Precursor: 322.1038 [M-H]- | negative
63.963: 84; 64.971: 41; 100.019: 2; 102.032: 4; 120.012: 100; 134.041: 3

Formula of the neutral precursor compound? C15H18FN3O2S. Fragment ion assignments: 120.012 C3H6NO2S-, 64.971 HO2S-, 63.963 O2S-. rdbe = 8. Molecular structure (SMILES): N#Cc1ccc(CN2CCC(S(=O)(=O)NC3CC3)C2)c(F)c1. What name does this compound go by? 1-[(4-cyano-2-fluorophenyl)methyl]-N-cyclopropylpyrrolidine-3-sulfonamide. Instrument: Bruker timsTOF Pro 2. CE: 40 eV. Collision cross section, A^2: 175.8.
